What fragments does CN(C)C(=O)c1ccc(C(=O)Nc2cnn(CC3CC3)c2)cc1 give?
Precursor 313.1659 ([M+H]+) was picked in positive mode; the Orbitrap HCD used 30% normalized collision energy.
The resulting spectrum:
[55.0540,75] <C4H7+>;
[72.0440,6] <C3H6NO+>;
[150.0909,2] <C9H12NO+>;
[176.0703,63] <C10H10NO2+>;
[177.1021,2];
[214.0608,88] <C11H8N3O2+>;
[226.0609,2] <C12H8N3O2+>;
[228.0766,2] <C12H10N3O2+>;
[259.1187,100] <C13H15N4O2+>;
[268.1080,15] <C15H14N3O2+>;
[271.1188,8] <C14H15N4O2+>;
[313.1657,11] <C17H21N4O2+>
